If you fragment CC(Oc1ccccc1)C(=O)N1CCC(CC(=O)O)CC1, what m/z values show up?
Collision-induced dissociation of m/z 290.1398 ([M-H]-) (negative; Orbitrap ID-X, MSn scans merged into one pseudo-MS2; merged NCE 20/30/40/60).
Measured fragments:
**+++ (> 30 %)** 93.0344 [C6H5O-], 290.1393 [C16H20NO4-]
**++ (5–30 %)** 65.0397 [C5H5-], 92.0505 [C6H6N-], 142.0872 [C7H12NO2-], 147.0450 [C9H7O2-], 174.1282 [C12H16N-]
**+ (≤ 5 %)** 71.0137 [C3H3O2-], 164.0713 [C9H10NO2-]
